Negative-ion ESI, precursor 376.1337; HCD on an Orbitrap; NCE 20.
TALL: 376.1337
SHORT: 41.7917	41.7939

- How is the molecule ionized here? [M-H]-
- Formula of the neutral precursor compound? C18H23N3O4S
- Count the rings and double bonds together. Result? 9
